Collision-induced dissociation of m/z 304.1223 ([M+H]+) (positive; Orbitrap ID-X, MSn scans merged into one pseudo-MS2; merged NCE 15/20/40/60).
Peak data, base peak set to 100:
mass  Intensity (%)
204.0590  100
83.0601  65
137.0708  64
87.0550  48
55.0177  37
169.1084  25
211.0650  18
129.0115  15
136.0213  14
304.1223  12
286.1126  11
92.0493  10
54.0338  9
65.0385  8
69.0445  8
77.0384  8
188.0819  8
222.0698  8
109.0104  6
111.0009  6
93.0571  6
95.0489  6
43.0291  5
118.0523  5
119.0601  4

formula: C14H17N5OS
groups: amide; aniline nitrogen; benzene ring; pyrazole
smiles: Cc1cnn(CCC(=O)NNC(=S)Nc2ccccc2)c1
